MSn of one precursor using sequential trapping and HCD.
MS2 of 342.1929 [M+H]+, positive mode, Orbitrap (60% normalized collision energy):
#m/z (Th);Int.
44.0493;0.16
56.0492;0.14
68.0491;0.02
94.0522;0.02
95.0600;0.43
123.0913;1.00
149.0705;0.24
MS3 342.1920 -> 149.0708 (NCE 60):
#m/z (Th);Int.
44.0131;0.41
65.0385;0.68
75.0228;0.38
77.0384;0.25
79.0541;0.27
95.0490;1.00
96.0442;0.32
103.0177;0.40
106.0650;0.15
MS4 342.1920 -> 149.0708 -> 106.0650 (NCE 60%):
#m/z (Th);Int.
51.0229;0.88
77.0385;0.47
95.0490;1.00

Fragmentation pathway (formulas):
C18H24N5O2+ -(C10H15N3O)-> C8H9N2O+ -(CHNO)-> C7H8N+
{"formula": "C18H23N5O2", "smiles": "CCn1cnc2c1CCN(C(C)C(=O)Nc1ccc(C(N)=O)cc1)C2"}
